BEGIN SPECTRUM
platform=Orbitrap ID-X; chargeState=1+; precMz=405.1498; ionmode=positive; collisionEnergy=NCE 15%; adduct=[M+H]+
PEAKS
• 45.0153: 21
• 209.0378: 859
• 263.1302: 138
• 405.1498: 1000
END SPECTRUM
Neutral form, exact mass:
404.1431
Formula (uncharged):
C18H21FN6O2S
Give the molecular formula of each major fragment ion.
263.1302 C13H16FN4O+, 209.0378 C9H9N2O2S+
Proposed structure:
Cc1ncnc(N2CCN(C(=O)CC3CSc4ncc(C)c(=O)n43)CC2)c1F
